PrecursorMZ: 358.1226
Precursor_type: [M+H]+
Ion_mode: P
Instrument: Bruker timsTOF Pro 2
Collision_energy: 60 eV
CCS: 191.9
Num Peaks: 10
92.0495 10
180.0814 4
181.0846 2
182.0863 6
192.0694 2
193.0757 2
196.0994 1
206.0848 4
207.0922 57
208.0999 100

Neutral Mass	357.1147
Formula	C18H19N3O3S
Rdbe	11
Smiles	Cc1ccn2cc(-c3ccc(S(=O)(=O)N4CCOCC4)cc3)nc2c1
